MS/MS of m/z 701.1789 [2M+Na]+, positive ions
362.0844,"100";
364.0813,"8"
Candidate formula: C16H18FNO4S
Instrument: Bruker timsTOF Pro 2
Collision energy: 20 eV
CCS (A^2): 243.8
